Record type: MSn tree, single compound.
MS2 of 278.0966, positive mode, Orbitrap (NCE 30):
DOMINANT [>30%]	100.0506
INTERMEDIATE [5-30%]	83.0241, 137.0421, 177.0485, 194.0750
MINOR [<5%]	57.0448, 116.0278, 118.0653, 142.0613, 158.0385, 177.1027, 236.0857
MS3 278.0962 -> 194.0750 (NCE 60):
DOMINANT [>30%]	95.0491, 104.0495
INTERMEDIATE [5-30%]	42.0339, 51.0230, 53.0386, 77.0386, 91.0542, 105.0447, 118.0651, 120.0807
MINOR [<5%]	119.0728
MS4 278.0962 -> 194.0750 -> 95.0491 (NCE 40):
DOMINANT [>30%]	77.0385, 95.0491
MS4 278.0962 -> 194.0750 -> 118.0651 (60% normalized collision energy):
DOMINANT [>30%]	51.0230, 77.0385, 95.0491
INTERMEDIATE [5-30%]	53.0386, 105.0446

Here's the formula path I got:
C13H16N3O2S+ -(C4H4O2)-> C9H12N3S+ -(CH4N2S)-> C8H8N+
adduct: [M+H]+
formula: C13H15N3O2S
class: Benzenoids > Benzene and substituted derivatives
smiles: CC(=O)NC1=NN(C(C)=O)C(C)(c2ccccc2)S1
